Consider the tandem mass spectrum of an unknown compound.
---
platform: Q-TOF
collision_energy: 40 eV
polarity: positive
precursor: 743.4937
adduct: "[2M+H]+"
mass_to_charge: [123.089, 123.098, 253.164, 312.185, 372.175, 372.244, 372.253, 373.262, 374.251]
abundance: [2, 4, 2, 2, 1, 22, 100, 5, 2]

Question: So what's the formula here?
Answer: C19H29N7O
Question: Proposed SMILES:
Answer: CNC(=O)c1nc(C)c(C)c(N2CCC(NCc3cn(C(C)C)cn3)C2)n1
